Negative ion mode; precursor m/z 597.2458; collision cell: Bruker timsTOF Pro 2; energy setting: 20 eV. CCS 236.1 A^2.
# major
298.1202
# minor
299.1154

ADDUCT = [2M-H]-
NEUTRAL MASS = 299.1270
FORMULA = C16H17N3O3
